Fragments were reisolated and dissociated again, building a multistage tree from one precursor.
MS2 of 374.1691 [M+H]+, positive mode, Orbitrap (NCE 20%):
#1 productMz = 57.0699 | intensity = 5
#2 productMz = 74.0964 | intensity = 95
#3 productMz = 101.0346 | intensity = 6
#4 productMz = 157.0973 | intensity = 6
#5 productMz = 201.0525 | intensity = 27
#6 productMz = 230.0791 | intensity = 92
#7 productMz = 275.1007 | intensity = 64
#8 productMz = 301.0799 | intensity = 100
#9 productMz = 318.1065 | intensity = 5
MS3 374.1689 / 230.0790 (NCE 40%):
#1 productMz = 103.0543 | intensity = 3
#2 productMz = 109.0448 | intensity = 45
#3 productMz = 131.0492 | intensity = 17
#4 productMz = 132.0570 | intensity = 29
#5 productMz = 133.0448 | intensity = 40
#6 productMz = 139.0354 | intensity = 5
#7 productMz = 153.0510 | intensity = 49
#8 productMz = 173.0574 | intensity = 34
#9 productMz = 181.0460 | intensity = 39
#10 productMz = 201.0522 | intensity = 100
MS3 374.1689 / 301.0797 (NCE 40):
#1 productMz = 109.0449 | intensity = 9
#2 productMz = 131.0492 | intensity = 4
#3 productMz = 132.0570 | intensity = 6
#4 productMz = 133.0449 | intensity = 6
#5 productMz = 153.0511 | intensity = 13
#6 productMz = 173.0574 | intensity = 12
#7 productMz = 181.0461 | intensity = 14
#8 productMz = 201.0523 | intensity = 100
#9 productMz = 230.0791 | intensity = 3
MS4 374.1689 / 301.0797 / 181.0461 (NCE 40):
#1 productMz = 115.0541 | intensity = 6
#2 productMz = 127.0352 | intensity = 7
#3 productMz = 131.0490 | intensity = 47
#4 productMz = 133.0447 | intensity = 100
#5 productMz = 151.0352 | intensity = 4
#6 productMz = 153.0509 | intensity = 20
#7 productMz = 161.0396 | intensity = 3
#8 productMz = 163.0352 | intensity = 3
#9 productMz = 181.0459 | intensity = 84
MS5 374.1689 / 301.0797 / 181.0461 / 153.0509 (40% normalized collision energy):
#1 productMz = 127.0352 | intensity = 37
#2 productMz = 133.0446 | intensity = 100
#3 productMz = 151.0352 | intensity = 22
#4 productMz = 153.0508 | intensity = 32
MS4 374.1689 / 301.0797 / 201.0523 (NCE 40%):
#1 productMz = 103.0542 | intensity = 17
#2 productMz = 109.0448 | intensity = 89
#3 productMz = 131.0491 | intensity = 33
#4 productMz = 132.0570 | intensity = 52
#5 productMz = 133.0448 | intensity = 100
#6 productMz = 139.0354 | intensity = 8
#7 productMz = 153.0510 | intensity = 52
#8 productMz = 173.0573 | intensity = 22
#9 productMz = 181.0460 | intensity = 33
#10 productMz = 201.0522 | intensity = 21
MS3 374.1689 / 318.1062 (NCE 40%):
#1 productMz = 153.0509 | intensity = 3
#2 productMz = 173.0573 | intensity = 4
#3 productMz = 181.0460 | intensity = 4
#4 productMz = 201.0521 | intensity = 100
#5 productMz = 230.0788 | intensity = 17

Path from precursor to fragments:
C17H23F3N3O3+, minus C6H12N2O2 gives C11H11F3NO+
C17H23F3N3O3+, minus C4H11N gives C13H12F3N2O3+, minus C3H5FN2O2 gives C10H7F2O+, minus CO gives C9H7F2+
C17H23F3N3O3+, minus C4H11N gives C13H12F3N2O3+, minus C3H4N2O2 gives C10H8F3O+
C17H23F3N3O3+, minus C4H8 gives C13H15F3N3O3+
- Anyone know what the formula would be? C17H22F3N3O3
- What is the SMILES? CC(C)(C)NC(=O)NC(=O)CNC1Cc2ccccc2OC1C(F)(F)F
